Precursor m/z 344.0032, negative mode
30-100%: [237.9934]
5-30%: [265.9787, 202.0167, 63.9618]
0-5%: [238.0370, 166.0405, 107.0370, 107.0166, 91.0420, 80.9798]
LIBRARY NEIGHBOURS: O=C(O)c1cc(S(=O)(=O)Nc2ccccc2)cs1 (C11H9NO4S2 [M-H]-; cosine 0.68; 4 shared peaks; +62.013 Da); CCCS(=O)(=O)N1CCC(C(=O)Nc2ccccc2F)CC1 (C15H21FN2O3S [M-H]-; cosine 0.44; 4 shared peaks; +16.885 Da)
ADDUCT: [M-H]-
FORMULA: C13H13Cl2N3O2S
SMILES: N(c1ccccc1S(=O)(=O)C(C)C)c1nc(Cl)ncc1Cl
INSTRUMENT: Orbitrap ID-X
COLLISION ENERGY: NCE 60
